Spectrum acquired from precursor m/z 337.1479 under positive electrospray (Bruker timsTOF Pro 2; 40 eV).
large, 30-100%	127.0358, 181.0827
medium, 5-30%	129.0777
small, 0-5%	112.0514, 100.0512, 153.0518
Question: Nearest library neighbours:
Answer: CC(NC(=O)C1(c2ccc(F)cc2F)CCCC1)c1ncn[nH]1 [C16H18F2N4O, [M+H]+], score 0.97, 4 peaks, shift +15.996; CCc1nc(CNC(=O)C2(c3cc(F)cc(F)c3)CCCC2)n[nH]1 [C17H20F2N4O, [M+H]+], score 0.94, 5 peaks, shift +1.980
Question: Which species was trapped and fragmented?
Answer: [M+H]+
Question: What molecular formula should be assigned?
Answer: C16H18F2N4O2
Question: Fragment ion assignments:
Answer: 181.0827 C11H11F2+; 129.0777 C4H9N4O+; 127.0358 C7H5F2+
Question: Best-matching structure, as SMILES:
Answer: O=C(NCCc1n[nH]c(=O)[nH]1)C1(c2ccc(F)cc2F)CCCC1
